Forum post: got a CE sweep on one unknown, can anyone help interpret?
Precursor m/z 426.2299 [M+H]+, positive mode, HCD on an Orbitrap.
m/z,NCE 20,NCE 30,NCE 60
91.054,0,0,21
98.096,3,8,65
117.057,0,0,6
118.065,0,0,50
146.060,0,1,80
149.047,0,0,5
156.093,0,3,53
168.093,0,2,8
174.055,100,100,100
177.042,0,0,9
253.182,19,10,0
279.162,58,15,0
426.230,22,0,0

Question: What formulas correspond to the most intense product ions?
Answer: 279.162 C14H20FN4O+; 253.182 C13H22FN4+; 174.055 C10H8NO2+; 156.093 C7H11FN3+; 146.060 C9H8NO+; 118.065 C8H8N+; 98.096 C6H12N+
Question: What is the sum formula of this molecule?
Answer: C23H28FN5O2
Question: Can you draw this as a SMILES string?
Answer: CCc1ncnc(N(C)CC2CCN(C(=O)c3[nH]c4ccccc4c3OC)CC2)c1F
